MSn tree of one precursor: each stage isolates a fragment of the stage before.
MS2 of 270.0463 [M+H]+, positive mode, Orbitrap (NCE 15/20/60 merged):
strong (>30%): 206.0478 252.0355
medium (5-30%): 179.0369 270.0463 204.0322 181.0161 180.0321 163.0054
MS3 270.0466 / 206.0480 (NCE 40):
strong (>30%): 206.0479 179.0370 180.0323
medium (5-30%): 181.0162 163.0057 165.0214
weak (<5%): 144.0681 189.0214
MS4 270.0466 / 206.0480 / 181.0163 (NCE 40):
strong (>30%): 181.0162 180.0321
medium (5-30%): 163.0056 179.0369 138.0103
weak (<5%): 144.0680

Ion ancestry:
C11H13ClN3OS+, minus CH4OS gives C10H9ClN3+
FORMULA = C11H12ClN3OS
SMILES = C[S+]([O-])CCNc1ccc2cc(Cl)cnc2n1
